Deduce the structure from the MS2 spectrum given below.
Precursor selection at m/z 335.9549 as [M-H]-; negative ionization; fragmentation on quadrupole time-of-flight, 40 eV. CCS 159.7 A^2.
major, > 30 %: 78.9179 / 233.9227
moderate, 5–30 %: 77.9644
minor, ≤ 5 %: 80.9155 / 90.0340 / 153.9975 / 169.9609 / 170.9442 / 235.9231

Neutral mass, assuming [M-H]-: 335.9549 + 1.0073 = 336.9622 Da.
Elemental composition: C10H12BrNO5S, +0.7 ppm, RDBE 5.
Assign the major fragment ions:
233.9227 C6H5BrNO2S-, loss of C4H6O3
78.9179 Br-, loss of C10H11NO5S; bromide
77.9644 NO2S-, loss of C10H11BrO3
Matched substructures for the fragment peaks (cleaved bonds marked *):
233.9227 *NS(=O)(=O)c1ccccc1Br
77.9644 *NS(*)(=O)=O
Confirmed: CC(O)(CNS(=O)(=O)c1ccccc1Br)C(=O)O (C10H12BrNO5S).
